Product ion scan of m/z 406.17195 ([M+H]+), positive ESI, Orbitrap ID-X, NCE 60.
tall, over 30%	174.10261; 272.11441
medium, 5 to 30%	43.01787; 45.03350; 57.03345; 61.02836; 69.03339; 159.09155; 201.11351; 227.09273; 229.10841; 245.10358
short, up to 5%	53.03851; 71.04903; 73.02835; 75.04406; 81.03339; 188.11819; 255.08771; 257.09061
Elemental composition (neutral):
C18H23N5O6
What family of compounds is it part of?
Organoheterocyclic compounds > Pteridines and derivatives
Biosynthetic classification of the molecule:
Alkaloids / Pseudoalkaloids
Best-matching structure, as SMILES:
Cc1cc2nc3c(=O)[nH]c(=O)nc-3n(CC(O)C(O)C(O)CO)c2cc1N(C)C
Name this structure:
Roseoflavin
